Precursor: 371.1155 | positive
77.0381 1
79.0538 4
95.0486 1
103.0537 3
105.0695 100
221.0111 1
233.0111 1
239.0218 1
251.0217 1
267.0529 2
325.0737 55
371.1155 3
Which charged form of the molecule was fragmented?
[M+H]+
What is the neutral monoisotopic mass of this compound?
370.1084
Possible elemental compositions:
C20H19ClN2O3 (-0.5 ppm), C10H17ClF2N8O3 (+0.5 ppm), C13H15F5N4O3 (+4.8 ppm), C17H26Cl2F2S (-4.9 ppm); 64 CHNOPSFCl formulas within 5 ppm
What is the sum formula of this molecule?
C20H19ClN2O3
How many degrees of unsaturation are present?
12
Tentative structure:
CCOC(=O)c1c(NCc2ccc(C)cc2)c2ccc(Cl)cc2[nH]c1=O
State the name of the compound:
ETHYL 7-CHLORO-4-{[(4-METHYLPHENYL)METHYL]AMINO}-2-OXO-1,2-DIHYDROQUINOLINE-3-CARBOXYLATE
Instrument:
Orbitrap ID-X
Which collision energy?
stepped or merged NCE 20/30/60
